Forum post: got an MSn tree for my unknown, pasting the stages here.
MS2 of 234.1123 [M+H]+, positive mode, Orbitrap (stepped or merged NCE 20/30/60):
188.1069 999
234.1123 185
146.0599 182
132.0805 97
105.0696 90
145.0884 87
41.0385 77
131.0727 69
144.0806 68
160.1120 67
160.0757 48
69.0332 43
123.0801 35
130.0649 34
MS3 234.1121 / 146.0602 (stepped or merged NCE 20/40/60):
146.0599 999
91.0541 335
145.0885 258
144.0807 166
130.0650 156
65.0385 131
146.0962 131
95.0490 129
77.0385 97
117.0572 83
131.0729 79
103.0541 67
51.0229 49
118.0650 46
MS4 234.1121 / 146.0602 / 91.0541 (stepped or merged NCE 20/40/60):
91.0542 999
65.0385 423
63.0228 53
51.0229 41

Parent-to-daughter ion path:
C13H16NO3+, minus C4H8O2 gives C9H8NO+, minus C2HNO gives C7H7+
- Elemental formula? C13H15NO3
- What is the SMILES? Cc1ccc(N2CCC(C(=O)O)C2=O)cc1C
